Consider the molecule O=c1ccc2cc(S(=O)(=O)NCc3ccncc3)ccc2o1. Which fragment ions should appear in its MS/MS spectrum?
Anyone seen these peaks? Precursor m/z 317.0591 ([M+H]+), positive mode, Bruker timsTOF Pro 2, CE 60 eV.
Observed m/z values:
80.0498	999
107.0609	605
79.0420	100
78.0348	28
CCS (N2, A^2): 180.6
